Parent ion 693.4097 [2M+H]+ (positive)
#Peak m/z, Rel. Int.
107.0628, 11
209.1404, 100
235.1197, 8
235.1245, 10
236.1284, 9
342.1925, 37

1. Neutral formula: C18H26N4O3
2. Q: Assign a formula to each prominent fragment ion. 235.1197 C11H15N4O2+
3. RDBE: 8
4. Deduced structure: C1CCCC1NC(=O)N1CCCC(C(=O)Nc2cnccc2CO)C1
5. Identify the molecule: N1-cyclopentyl-N3-[4-(hydroxymethyl)pyridin-3-yl]piperidine-1,3-dicarboxamide
6. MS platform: Bruker timsTOF Pro 2
7. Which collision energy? 60 eV
8. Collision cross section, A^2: 251.2
